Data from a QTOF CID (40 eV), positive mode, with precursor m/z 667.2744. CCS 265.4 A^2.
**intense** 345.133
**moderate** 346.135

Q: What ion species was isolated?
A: [2M+Na]+
Q: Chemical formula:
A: C18H18N4O2
